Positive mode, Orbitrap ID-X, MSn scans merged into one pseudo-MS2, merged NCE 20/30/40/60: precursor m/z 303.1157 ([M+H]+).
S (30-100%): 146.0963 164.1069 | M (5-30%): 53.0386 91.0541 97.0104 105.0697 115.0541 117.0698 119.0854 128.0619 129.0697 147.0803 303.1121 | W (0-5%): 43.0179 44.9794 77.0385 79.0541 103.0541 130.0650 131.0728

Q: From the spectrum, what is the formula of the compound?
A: C16H18N2O2S
Q: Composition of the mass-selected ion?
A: C16H19N2O2S+
Q: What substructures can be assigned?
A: urea; benzene ring; thiophene
Q: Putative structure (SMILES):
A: O=C(NCc1cccs1)NCC1Cc2ccccc2CO1
Q: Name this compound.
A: 1-(isochroman-3-ylmethyl)-3-(thiophen-2-ylmethyl)urea
